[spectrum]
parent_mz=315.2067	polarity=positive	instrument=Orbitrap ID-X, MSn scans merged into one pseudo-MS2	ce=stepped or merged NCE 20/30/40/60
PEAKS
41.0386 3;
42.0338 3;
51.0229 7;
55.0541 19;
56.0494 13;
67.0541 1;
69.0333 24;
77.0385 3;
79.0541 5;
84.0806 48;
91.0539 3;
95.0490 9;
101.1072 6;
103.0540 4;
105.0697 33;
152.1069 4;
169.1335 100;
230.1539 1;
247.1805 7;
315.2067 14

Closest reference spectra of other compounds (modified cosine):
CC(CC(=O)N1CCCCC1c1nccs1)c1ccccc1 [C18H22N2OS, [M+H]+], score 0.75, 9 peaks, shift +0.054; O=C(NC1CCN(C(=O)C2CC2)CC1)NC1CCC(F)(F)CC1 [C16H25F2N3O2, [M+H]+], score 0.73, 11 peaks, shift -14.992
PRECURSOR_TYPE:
[M+H]+
What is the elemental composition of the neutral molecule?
C19H26N2O2
PRECURSOR_FORMULA:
C19H27N2O2+
Assign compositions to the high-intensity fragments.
169.1335 C9H17N2O+; 105.0697 C8H9+; 84.0806 C5H10N+
Double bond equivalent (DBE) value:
8
Structure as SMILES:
CC(CC(=O)N1CCC(NC(=O)C2CC2)CC1)c1ccccc1
